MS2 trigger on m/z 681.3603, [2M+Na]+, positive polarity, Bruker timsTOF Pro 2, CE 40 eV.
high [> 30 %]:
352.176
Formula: C17H23N5O2
